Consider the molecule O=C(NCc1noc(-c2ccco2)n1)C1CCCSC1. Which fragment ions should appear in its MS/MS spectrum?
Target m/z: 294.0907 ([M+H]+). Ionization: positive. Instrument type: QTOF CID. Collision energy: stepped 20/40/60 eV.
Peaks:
# mass,rel_int,assignment
101.043,100,C5H9S+
129.038,4,C6H9OS+
166.062,21,C7H8N3O2+
215.095,6,
294.089,16,
